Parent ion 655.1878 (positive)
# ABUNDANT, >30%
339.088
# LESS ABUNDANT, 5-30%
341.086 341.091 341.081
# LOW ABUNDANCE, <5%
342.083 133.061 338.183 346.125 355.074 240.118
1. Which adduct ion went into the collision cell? [2M+Na]+
2. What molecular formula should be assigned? C17H17ClN2O2
3. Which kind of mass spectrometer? Bruker timsTOF Pro 2
4. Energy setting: stepped 20/40/60 eV
5. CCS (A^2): 256.5
